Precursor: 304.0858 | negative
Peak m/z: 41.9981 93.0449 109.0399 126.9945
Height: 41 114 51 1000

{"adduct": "[M-H]-", "candidate_formulas": "C15H16ClN3O2 (-0.1 ppm), C10H19ClF3N3S (-3.1 ppm), C11H17FN3O4P (-3.3 ppm), C10H16ClF4N3O (+4.2 ppm); 22 CHNOPSFCl formulas within 5 ppm", "formula": "C15H16ClN3O2", "precursor_ion": "C15H15ClN3O2-", "fragments": "41.9981 CNO-", "diagnostic_ions": "41.9981 = cyanate", "smiles": "c1(CNC(=O)C(C)Oc2cccc(Cl)c2)cc(C)ncn1", "name": "2-(3-chlorophenoxy)-N-[(6-methylpyrimidin-4-yl)methyl]propanamide", "instrument": "Orbitrap ID-X", "collision_energy": "60% (normalized)"}
